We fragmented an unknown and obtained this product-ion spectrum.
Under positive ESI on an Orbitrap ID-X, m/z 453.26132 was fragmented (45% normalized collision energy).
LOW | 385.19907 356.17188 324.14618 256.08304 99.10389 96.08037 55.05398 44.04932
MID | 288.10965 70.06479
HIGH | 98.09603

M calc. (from [M+H]+): 453.26132 - 1.0073 = 452.2540 Da
My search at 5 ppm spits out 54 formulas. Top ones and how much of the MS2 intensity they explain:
C24H32N6O3 +1.0 ppm, 100%
C18H38Cl2N8O -1.1 ppm, 100%
C20H37FN2O8 +1.4 ppm, 100%
Coverage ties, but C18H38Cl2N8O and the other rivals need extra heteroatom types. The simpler C24H32N6O3 is right (+1.0 ppm; RDBE 12).
Explaining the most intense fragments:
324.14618 C17H18N5O2+, loss of C7H15NO
288.10965 C13H14N5O3+, loss of C11H19N
99.10389 C6H13N+, loss of C18H20N5O3
98.09603 C6H12N+, loss of C18H21N5O3
70.06479 C4H8N+, loss of C20H25N5O3
55.05398 C4H7+, loss of C20H26N6O3
Candidate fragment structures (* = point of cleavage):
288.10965 *Oc1ccc(Nc2ncc3c(n2)n(*)c(=O)n3C)c(OC)c1
99.10389 *C1CCN(C)CC1
98.09603 *C1CCN(C)CC1
55.05398 *CCCC*
Into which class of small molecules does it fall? Purines and purine derivatives
So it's n1(C2CCCC2)c(=O)n(C)c2cnc(Nc3ccc(OC4CCN(C)CC4)cc3OC)nc21, which fits C24H32N6O3.
